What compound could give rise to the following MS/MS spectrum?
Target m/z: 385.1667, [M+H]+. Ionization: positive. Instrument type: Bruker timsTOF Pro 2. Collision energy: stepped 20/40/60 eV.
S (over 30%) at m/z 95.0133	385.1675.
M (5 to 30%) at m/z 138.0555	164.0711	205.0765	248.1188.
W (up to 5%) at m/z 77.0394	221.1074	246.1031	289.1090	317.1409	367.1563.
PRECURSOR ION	C23H21N4O2+
DIAGNOSTIC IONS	77.0394 = phenyl
FORMULA	C23H20N4O2
SMILES	O=C(c1ccco1)N1CCN(c2nnc(-c3ccccc3)c3ccccc23)CC1
